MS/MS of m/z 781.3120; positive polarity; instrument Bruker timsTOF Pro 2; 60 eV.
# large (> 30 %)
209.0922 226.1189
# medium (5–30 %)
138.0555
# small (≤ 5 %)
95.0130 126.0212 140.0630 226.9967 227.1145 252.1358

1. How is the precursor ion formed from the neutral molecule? [2M+H]+
2. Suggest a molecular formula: C18H22N4O6
3. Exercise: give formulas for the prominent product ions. 252.1358 C12H18N3O3+; 226.1189 C10H16N3O3+; 209.0922 C10H13N2O3+; 138.0555 C7H8NO2+
4. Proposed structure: COc1cc(C(=O)N2CCCC2CNC(=O)C(C)NC(=O)c2ccco2)on1
